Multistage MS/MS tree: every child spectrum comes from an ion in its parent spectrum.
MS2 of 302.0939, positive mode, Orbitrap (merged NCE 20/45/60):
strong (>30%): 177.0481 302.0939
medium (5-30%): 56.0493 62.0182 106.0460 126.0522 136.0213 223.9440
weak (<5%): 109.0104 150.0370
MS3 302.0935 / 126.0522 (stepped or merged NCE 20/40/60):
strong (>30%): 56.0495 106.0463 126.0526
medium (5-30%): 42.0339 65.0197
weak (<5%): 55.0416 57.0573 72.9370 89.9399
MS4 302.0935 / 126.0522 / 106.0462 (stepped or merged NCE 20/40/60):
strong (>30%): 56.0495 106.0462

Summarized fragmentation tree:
C13H15F3N3S+, minus C9H8N2S gives C4H7F3N+, minus FH gives C4H6F2N+
How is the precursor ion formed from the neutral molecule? [M+H]+
Composition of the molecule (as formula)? C13H14F3N3S
Proposed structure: n1sc2ccccc2c1N1CCN(CC(F)(F)F)CC1
What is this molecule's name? 3-[4-(2,2,2-trifluoroethyl)piperazin-1-yl]-1,2-benzothiazole
